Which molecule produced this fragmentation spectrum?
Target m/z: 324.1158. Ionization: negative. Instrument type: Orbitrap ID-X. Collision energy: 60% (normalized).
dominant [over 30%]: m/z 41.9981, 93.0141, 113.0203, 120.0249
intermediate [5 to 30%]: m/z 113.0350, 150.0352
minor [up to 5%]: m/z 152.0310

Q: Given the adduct [M-H]-, what is the neutral mass? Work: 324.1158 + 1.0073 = 325.1231 Da.
5 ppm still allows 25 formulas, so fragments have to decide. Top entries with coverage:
C9H18F2N7O2P +1.0 ppm, 100%
C15H17F2N3O3 -2.2 ppm, 100%
C8H14F3N9O2 +2.5 ppm, 100%
Coverage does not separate C15H17F2N3O3 from C8H14F3N9O2; the formula is C15H17F2N3O3 (-2.2 ppm, RDBE 8).
What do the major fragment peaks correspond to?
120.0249 C7H3FN-, loss of C8H13FN2O3
113.0350 C4H5N2O2-, loss of C11H11F2NO
113.0203 C6H3F2-, loss of C9H13N3O3
93.0141 C6H2F-, loss of C9H14FN3O3
41.9981 CNO-, loss of C14H16F2N2O2; cyanate
Fragments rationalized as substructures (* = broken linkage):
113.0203 *c1ccc(F)cc1F
These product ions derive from CC1CN(C(=O)CNC(=O)c2ccc(F)cc2F)CC(=O)N1C, molecular formula C15H17F2N3O3.
